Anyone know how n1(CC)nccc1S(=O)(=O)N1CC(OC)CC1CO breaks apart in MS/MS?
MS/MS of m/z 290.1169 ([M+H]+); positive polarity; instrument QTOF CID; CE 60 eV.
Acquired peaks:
80.050	100 "C5H6N+"
130.992	86 "C3H3N2O2S+"
82.066	41 "C5H8N+"
114.996	39 "C3H3N2OS+"
98.060	35 "C5H8NO+"
68.050	21 "C4H6N+"
100.076	19 "C5H10NO+"
83.024	17
99.002	9 "C3H3N2S+"
97.076	6 "C5H9N2+"
96.081	6 "C6H10N+"
81.045	5 "C4H5N2+"
Collision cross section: 160.7
